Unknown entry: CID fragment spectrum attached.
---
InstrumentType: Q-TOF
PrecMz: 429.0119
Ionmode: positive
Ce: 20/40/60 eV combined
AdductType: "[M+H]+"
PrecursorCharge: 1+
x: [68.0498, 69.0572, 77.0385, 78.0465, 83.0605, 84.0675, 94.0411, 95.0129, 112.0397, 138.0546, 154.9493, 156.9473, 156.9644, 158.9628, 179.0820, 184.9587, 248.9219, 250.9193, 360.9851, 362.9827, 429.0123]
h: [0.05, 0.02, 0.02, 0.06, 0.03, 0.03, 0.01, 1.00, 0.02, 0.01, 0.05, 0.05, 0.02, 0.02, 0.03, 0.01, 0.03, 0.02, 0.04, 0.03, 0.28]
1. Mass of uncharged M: 428.0042
2. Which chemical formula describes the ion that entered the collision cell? C16H18BrN2O5S+
3. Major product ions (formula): 360.9851 C12H14BrN2O4S+; 248.9219 C7H6BrO3S+; 179.0820 C9H11N2O2+; 154.9493 C6H4Br+; 95.0129 C5H3O2+; 83.0605 C4H7N2+; 78.0465 C6H6+; 68.0498 C4H6N+
4. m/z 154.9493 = C6H4Br+
5. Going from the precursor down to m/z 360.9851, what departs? C4H4O
6. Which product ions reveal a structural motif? 77.0385 = phenyl
7. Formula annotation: C16H17BrN2O5S
8. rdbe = 9
9. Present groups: amide; methoxy; sulfonamide; benzene ring; piperazine; furan; aryl bromide
10. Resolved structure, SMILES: c1ccc(C(=O)N2CCN(S(=O)(=O)c3cc(Br)ccc3OC)CC2)o1
